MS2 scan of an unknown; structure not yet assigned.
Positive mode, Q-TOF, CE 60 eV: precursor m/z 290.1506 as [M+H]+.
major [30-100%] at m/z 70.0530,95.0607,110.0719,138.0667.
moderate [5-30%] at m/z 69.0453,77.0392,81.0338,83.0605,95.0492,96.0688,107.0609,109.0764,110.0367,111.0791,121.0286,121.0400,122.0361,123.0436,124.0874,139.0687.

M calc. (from [M+H]+): 290.1506 - 1.0073 = 289.1433 Da
Mass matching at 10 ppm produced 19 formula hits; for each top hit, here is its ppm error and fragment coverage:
C8H19N9OS 0.0 ppm, 98%
C15H19N3O3 +2.4 ppm, 98%
C10H20ClN7O +5.3 ppm, 92%
C9H20N7O2P +5.9 ppm, 100%
C8H16FN9O2 +7.7 ppm, 100%
Rather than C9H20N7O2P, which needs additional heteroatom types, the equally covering C15H19N3O3 is selected (+2.4 ppm, RDBE 8).
How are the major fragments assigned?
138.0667 C6H8N3O+, loss of C9H12O2
123.0436 C7H7O2+, loss of C8H13N3O
121.0400 C6H5N2O+, loss of C9H15NO2
121.0286 C7H5O2+, loss of C8H15N3O
110.0719 C5H8N3+, loss of C10H12O3
96.0688 C5H8N2+, loss of C10H12NO3
95.0607 C5H7N2+, loss of C10H13NO3
83.0605 C4H7N2+, loss of C11H13NO3
77.0392 C6H5+, loss of C9H15N3O3; phenyl
All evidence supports C15H19N3O3 with the connectivity CCOc1ccccc1OCC(=O)Nc1c(C)n[nH]c1C.
